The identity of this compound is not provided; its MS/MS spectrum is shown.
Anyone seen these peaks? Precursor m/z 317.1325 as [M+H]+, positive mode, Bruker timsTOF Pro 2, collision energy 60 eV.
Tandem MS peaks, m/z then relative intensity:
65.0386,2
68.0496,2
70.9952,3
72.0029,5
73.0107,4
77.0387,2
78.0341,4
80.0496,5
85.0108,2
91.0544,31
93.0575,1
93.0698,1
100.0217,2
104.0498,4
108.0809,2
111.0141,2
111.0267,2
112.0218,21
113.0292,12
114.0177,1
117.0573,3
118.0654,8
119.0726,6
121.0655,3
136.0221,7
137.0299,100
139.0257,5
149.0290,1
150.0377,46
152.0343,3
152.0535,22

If [M+H]+ is correct, the neutral compound is 317.1325 - 1.0073 = 316.1252 Da.
10 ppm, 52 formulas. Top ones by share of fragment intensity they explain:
C14H21FN2O3S -1.5 ppm, 98%
C17H20N2O2S +2.1 ppm, 97%
C12H21ClN6S +4.8 ppm, 97%
Coverage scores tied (C17H20N2O2S, C14H21FN2O3S); formula set to C17H20N2O2S (+2.1 ppm, RDBE 9).
What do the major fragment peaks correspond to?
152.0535 C8H10NS+, loss of C9H11NO2
150.0377 C8H8NS+, loss of C9H13NO2
137.0299 C7H7NS+, loss of C10H14NO2
112.0218 C5H6NS+, loss of C12H15NO2
91.0544 C7H7+, loss of C10H14N2O2S; benzyl/tropylium
We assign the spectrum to N-[cyclopropyl(4-methyl-1,3-thiazol-2-yl)methyl]-2-(2-methoxyphenyl)acetamide, formula C17H20N2O2S, SMILES COc1ccccc1CC(=O)NC(c1nc(C)cs1)C1CC1.
